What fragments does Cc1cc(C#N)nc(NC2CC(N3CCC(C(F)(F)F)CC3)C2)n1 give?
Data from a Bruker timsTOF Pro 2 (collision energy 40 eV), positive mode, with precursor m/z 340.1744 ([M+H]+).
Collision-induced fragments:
Abundant (30-100%):
187.099
Less abundant (5-30%):
172.075; 170.072; 158.072; 147.068; 145.052; 118.041
Low abundance (0-5%):
160.088; 159.069; 135.067; 119.061; 78.035
